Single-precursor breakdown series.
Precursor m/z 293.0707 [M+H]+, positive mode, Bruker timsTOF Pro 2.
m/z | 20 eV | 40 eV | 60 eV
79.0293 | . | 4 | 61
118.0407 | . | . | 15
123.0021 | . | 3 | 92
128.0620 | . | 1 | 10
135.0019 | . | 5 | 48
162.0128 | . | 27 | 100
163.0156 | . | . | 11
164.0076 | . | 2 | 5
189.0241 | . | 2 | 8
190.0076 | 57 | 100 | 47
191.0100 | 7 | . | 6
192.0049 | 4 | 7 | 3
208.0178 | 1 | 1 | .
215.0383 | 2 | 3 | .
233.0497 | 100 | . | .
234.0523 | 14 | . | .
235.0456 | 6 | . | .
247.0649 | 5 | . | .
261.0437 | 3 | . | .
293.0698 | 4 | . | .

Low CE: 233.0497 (C10H9N4OS+) most intense. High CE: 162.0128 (C7H4N3S+) most intense.
formula: C12H12N4O3S
smiles: COC(=O)C(C)NC(=O)c1csc(-c2cnccn2)n1
